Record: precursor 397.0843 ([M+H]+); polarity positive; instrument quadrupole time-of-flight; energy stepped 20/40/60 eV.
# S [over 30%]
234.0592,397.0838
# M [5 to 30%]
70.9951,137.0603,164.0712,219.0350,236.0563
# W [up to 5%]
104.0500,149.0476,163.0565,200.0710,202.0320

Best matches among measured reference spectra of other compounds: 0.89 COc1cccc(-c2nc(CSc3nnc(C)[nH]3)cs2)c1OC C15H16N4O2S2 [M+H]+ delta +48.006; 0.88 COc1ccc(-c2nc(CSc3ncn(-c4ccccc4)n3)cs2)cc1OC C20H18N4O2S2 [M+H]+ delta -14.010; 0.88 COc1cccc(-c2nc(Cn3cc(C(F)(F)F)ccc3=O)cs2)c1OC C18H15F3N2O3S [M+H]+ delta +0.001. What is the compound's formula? C18H15F3N2O3S. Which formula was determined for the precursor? C18H16F3N2O3S+. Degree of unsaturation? 11. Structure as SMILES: COc1cccc(-c2nc(Cn3cccc(C(F)(F)F)c3=O)cs2)c1OC. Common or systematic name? 1-{[2-(2,3-dimethoxyphenyl)-1,3-thiazol-4-yl]methyl}-3-(trifluoromethyl)-1,2-dihydropyridin-2-one.
